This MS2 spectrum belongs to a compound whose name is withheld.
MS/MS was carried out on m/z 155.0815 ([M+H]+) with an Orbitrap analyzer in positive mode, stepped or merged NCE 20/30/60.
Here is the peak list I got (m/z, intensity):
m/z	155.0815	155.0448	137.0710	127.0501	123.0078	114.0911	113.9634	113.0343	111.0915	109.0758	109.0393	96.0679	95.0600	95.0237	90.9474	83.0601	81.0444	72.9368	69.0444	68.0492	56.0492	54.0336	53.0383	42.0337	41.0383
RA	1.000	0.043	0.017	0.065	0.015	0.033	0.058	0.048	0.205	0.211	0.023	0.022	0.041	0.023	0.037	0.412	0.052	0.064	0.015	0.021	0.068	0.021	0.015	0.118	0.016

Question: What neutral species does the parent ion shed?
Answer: C2H4 (ethylene) to 127.0501; CO2 (carbon dioxide) to 111.0915; CH2O2 (formic acid (or H2O + CO)) to 109.0758; C3H6O2 (C3H6O2 (methyl acetate or propionic acid)) to 81.0444
Question: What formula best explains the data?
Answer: C7H10N2O2
Question: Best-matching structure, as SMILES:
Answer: CC(C)n1ccnc1C(=O)O
